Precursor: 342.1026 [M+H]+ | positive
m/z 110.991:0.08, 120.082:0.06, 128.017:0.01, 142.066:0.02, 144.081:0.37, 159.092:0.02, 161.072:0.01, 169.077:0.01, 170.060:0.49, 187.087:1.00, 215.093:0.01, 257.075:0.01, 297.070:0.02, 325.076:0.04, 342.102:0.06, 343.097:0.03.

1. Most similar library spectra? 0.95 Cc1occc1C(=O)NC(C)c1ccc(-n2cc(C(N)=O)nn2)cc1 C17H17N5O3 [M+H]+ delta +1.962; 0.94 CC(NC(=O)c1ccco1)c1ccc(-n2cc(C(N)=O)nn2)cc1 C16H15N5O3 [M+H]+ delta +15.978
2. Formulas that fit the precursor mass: C16H15N5O2S (+2.0 ppm), C12H23NO6S2 (-4.0 ppm), C12H18ClF6NO (-8.2 ppm); 82 CHNOPSFCl formulas within 10 ppm
3. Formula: C16H15N5O2S
4. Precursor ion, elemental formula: C16H16N5O2S+
5. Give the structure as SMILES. CC(NC(=O)c1ccsc1)c1ccc(-n2cc(C(N)=O)nn2)cc1
6. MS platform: Bruker timsTOF Pro 2
7. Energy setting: 20 eV
8. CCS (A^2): 193.3
